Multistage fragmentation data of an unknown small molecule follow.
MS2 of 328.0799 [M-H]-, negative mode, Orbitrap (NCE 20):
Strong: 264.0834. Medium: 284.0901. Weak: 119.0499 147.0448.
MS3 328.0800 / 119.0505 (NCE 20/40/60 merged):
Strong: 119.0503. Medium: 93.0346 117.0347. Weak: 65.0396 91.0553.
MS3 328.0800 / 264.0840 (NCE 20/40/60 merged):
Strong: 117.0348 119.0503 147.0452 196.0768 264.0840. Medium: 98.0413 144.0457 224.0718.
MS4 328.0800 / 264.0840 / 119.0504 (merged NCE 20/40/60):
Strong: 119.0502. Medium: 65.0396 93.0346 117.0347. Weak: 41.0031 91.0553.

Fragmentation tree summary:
C15H13F3NO4-, minus C7H6F3NO3 gives C8H7O-
C15H13F3NO4-, minus CHFO2 gives C14H12F2NO2-, minus C6H5F2NO gives C8H7O-
{"formula": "C15H14F3NO4", "smiles": "O=C(C1COc2ccccc21)N1CCC(C(=O)O)(C(F)(F)F)C1", "name": "1-(2,3-dihydro-1-benzofuran-3-carbonyl)-3-(trifluoromethyl)pyrrolidine-3-carboxylic acid"}
